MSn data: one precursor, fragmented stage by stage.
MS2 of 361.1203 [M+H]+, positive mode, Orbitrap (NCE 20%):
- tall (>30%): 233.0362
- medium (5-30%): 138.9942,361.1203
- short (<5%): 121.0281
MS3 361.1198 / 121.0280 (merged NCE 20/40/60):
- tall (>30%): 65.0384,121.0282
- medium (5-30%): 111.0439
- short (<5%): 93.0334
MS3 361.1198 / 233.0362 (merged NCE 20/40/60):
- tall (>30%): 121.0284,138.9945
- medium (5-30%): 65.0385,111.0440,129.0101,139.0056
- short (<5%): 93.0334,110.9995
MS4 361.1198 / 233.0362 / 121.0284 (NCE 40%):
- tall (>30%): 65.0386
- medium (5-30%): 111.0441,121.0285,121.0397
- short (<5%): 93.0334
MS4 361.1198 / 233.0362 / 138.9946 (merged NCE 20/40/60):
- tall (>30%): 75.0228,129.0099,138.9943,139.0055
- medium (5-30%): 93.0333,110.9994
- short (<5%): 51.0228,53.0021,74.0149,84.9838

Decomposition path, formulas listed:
C20H22ClO4+, minus C13H17ClO2 gives C7H5O2+
C20H22ClO4+, minus C7H12O2 gives C13H10ClO2+, minus C6H5Cl gives C7H5O2+
C20H22ClO4+, minus C7H12O2 gives C13H10ClO2+, minus C6H6O gives C7H4ClO+
Formula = C20H21ClO4
Smiles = CC(C)OC(=O)C(C)(C)Oc1ccc(C(=O)c2ccc(Cl)cc2)cc1
Name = fenofibrate
